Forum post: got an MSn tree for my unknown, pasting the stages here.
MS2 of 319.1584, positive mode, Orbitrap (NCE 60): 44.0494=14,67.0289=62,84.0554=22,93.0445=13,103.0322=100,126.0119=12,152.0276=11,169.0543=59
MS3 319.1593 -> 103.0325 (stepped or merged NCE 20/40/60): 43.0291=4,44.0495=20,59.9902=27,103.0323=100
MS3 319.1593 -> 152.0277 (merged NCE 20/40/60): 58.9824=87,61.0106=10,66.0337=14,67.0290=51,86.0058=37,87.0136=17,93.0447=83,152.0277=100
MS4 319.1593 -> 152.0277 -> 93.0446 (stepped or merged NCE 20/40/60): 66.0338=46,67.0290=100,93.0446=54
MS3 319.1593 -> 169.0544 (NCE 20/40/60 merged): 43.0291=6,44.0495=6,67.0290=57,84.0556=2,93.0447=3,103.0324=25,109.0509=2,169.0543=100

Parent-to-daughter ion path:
C16H23N4OS+ -(C10H17NO)-> C6H6N3S+ -(CHNS)-> C5H5N2+
C16H23N4OS+ -(C10H14O)-> C6H9N4S+
The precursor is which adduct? [M+H]+
Formula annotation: C16H22N4OS
Enter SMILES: Cc1ccc(C(C)C)c(OCCSc2nc(N)cc(N)n2)c1
